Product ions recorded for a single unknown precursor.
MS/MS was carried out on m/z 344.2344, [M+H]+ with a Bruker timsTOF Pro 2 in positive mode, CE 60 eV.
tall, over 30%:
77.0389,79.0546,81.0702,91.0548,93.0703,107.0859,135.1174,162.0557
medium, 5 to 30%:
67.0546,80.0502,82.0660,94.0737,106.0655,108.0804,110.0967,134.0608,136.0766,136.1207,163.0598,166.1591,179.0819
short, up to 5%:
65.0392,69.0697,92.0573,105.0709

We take [M+H]+, so the intact neutral weighs 344.2344 - 1.0073 = 343.2271 Da.
For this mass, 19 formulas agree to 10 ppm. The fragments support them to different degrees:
C13H29N9S +1.3 ppm, 87%
C20H29N3O2 +3.3 ppm, 94%
C13H26FN9O +7.8 ppm, 84%
Preferred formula C20H29N3O2 -- +3.3 ppm, RDBE 8, strongest fragment support.
With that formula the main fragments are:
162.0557 C9H8NO2+, loss of C11H22N2
135.1174 C10H15+, loss of C10H15N3O2
107.0859 C8H11+, loss of C12H19N3O2
93.0703 C7H9+, loss of C13H21N3O2
91.0548 C7H7+, loss of C13H23N3O2
81.0702 C6H9+, loss of C14H21N3O2
79.0546 C6H7+, loss of C14H23N3O2
All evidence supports C20H29N3O2 with the connectivity CCc1c(C(=O)N(C)C2C3CC4CC(C3)CC2C4)[nH]c(C)c1C(N)=O.
